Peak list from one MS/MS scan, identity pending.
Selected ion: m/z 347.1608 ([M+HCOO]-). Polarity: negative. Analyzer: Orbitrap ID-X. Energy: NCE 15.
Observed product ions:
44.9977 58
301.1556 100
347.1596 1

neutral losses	CH2O2 (formic acid from the adduct) to 301.1556
formula	C17H22N2O3
smiles	NC(=O)C1(O)CCN(C(=O)C2(Cc3ccccc3)CC2)CC1
